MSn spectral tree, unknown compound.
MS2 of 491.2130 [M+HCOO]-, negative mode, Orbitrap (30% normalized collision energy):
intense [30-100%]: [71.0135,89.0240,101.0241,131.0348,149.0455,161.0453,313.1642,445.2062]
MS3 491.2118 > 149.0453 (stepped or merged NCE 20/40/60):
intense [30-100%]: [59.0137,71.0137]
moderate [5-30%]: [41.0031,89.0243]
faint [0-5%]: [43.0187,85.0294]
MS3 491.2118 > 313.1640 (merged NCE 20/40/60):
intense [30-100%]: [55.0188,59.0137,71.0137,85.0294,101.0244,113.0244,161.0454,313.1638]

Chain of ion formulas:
C22H35O12- -(C17H26O7)-> C5H9O5-
C22H35O12- -(C6H10O6)-> C16H25O6-
1. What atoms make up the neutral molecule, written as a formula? C21H34O10
2. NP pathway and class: Terpenoids > Monoterpenoids > Pinane monoterpenoids
3. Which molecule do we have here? [(1S,5R)-6,6-Dimethylbicyclo[3.1.1]hept-2-en-2-yl]methyl 6-O-alpha-L-arabinopyranosyl-beta-D-glucopyranoside
4. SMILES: CC1(C)C2CC=C(COC3OC(COC4OCC(O)C(O)C4O)C(O)C(O)C3O)C1C2
